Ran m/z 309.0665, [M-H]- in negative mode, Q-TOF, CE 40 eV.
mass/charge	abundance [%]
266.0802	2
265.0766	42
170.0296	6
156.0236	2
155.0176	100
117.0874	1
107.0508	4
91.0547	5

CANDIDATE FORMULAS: C12H14N4O4S (+0.6 ppm), C12H11FN4O5 (+7.8 ppm), C10H19ClF3O3P (+8.2 ppm); 66 CHNOPSFCl formulas within 10 ppm
FORMULA: C12H14N4O4S
RDBE: 8
SMILES: c1cc(C)cc(S(=O)(=O)NCc2nncn2C)c1C(=O)O
NAME: 4-methyl-2-{[(4-methyl-4H-1,2,4-triazol-3-yl)methyl]sulfamoyl}benzoic acid
